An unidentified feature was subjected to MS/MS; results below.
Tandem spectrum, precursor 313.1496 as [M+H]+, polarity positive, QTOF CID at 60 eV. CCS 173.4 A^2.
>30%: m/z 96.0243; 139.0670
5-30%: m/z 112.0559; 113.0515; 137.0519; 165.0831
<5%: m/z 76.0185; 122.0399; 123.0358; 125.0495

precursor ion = C14H22FN4OS+
fragments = 165.0831 C9H10FN2+, 139.0670 C7H8FN2+, 137.0519 C7H6FN2+, 123.0358 C6H4FN2+, 122.0399 C7H5FN+, 113.0515 C5H6FN2+, 96.0243 C5H3FN+, 76.0185 C5H2N+
formula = C14H21FN4OS
rdbe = 6
groups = amide, primary amine, aniline nitrogen, thioether, pyridine, piperazine, aryl fluoride
smiles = CSCCC(N)C(=O)N1CCN(c2ccc(F)cn2)CC1
